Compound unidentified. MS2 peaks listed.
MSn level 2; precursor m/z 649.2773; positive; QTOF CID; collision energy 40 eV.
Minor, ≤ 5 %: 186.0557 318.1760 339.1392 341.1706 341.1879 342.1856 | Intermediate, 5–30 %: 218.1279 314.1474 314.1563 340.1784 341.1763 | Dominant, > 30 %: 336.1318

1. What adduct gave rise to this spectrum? [2M+Na]+
2. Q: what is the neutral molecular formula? C17H19N3O3
3. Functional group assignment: amide, benzene ring, pyrrolidine
4. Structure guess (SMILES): Cc1nc(C(=O)N2CC(C)C(C(N)=O)C2)c(-c2ccccc2)o1
